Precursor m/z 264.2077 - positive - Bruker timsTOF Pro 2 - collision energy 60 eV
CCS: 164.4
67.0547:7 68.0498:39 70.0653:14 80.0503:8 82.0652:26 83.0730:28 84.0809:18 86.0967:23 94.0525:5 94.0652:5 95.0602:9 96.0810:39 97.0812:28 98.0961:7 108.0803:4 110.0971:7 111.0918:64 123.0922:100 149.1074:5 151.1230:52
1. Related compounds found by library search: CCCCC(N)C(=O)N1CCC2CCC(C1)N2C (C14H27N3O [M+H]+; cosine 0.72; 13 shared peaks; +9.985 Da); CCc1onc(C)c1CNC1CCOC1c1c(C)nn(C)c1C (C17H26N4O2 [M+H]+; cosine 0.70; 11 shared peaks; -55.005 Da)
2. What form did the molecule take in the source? [M+H]+
3. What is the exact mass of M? 263.1998
4. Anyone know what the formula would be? C15H25N3O
5. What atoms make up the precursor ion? C15H26N3O+
6. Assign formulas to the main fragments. 151.1230 C9H15N2+; 123.0922 C7H11N2+; 111.0918 C6H11N2+; 96.0810 C6H10N+; 86.0967 C5H12N+; 83.0730 C5H9N+; 82.0652 C5H8N+; 68.0498 C4H6N+
7. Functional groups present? amide; tertiary amine; nitrile; piperidine
8. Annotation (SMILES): N#CCCCN1CCC(C(=O)N2CCCCC2)CC1
